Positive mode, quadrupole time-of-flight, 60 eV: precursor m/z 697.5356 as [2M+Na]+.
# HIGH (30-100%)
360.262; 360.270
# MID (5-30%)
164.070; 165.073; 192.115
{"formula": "C19H35N3O2", "fragments": "360.262 C19H35N3NaO2+, 164.070 C9H10NO2+", "smiles": "O=C1CCCN1CC(O)CN1CCC(CCCN2CCCC2)CC1"}
